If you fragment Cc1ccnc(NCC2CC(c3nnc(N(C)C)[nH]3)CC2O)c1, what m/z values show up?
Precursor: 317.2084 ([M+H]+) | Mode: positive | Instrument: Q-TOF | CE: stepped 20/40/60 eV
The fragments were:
No.	ProductMz	rel_int
1	92.0503	16
2	109.0768	8
3	121.0769	41
4	147.0834	4
5	161.0828	6
6	163.0988	29
7	175.0984	20
8	176.1057	13
9	179.1300	9
10	191.1300	100
11	299.1985	47
12	317.2091	100
Ion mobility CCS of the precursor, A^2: 181.5
